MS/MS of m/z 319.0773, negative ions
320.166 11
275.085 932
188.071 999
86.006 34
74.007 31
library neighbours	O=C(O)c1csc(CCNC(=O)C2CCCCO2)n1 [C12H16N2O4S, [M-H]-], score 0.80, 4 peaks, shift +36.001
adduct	[M-H]-
formula	C15H16N2O4S
rdbe	9
smiles	COc1ccc(C(=O)NCCc2nc(C(=O)O)cs2)c(C)c1
instrument	Bruker timsTOF Pro 2
collision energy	20 eV
ccs	193.0
